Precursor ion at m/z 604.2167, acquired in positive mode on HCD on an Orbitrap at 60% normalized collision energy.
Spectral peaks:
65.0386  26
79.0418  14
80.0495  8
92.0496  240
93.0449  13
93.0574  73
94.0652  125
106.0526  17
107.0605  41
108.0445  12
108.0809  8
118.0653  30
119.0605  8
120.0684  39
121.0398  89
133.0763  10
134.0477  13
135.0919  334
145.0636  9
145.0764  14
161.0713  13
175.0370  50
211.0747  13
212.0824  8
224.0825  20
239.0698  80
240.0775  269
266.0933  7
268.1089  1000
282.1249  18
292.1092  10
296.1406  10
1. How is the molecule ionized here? [M+H]+
2. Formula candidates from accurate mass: C32H28F3N5O4 (+0.1 ppm), C24H39Cl2N9OS2 (-0.3 ppm), C20H39F5N5O4PS2 (-1.2 ppm), C29H38Cl2F3N3OS (+4.9 ppm); 325 CHNOPSFCl formulas within 5 ppm
3. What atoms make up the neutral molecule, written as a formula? C32H28F3N5O4
4. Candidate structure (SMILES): CC(c1nc2ncccc2c(=O)n1-c1ccc(OCC)cc1)N(Cc1cccnc1)C(=O)Cc1ccc(OC(F)(F)F)cc1
